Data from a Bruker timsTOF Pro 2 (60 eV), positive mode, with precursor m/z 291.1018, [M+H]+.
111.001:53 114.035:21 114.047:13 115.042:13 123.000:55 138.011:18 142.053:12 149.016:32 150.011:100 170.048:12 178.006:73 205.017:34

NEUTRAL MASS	290.0934
CANDIDATE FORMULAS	C14H15ClN4O (+3.7 ppm), C9H12F6N4 (-7.2 ppm), C12H19O6P (+9.0 ppm), C7H12ClFN10 (+9.1 ppm); 44 CHNOPSFCl formulas within 10 ppm
FORMULA	C14H15ClN4O
PRECURSOR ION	C14H16ClN4O+
FRAGMENTS	205.017 C10H6ClN2O+; 142.053 C9H6N2+; 111.001 C6H4Cl+
SMILES	NC1CCN(C(=O)c2c[nH]nc2-c2ccccc2Cl)C1
